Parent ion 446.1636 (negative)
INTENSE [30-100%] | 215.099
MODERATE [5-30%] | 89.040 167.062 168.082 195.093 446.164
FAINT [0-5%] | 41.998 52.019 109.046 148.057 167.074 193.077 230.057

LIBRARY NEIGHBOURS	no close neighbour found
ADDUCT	[M-H]-
FORMULA	C24H22FN5O3
DIAGNOSTIC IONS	41.998 = cyanate
RDBE	16
SMILES	Cc1ccc(-n2nc(C(=O)Nc3cccc(C4(C)NC(=O)NC4=O)c3)c3c2CCC3)c(F)c1
INSTRUMENT	Orbitrap ID-X, MSn scans merged into one pseudo-MS2
COLLISION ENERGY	NCE 20/40/45/60 merged
